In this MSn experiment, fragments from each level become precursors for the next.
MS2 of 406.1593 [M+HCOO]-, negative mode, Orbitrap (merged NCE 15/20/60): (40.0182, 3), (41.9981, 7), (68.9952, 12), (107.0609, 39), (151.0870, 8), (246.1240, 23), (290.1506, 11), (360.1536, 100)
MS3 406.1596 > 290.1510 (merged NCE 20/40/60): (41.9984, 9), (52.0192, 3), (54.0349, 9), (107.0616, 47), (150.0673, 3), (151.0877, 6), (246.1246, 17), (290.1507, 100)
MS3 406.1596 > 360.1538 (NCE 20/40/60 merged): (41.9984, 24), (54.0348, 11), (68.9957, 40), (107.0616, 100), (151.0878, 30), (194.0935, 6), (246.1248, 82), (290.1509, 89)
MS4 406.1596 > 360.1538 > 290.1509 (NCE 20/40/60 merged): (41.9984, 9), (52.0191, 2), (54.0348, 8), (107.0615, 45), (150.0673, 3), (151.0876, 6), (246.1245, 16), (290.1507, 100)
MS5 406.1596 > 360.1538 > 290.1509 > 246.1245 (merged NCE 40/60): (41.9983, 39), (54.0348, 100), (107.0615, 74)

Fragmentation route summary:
C17H23F3N3O5- -(C2H3F3O2)-> C15H20N3O3-
C17H23F3N3O5- -(CH2O2)-> C16H21F3N3O3- -(CHF3)-> C15H20N3O3- -(C2H4O)-> C13H16N3O2-
Best-fit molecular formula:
C16H22F3N3O3
Output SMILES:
CC1Cc2c(C(=O)NC3CCC(O)(C(F)(F)F)CC3)n[nH]c2C(C)O1
